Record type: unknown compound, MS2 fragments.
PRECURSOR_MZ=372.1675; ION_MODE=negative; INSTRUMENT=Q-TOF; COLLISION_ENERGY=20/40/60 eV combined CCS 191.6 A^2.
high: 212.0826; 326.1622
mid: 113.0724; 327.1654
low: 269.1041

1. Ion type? [M+HCOO]-
2. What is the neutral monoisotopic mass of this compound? 327.1695
3. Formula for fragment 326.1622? C17H20N5O2-
4. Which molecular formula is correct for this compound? C17H21N5O2
5. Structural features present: lactam, urea, benzene ring, imidazole
6. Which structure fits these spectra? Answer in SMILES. CCN1CN(C(=O)NCc2ccc(Cn3ccnc3)cc2)CC1=O
7. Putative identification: 3-ethyl-N-({4-[(1H-imidazol-1-yl)methyl]phenyl}methyl)-4-oxoimidazolidine-1-carboxamide
